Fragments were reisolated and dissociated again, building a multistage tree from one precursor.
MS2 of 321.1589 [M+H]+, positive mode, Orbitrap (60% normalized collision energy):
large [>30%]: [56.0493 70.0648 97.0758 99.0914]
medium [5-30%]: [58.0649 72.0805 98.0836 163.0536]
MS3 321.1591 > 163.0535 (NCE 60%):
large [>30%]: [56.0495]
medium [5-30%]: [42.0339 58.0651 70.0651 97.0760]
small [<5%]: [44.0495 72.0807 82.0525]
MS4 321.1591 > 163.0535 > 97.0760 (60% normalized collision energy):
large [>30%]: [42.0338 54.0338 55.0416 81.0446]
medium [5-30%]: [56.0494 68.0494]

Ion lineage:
C12H25N4O4S+ -(C7H14N2O2)-> C5H11N2O2S+ -(H2O2S)-> C5H9N2+
{"formula": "C12H24N4O4S", "smiles": "CC(C(=O)O)N1CCN(S(=O)(=O)N2CCN(C)CC2)CC1"}
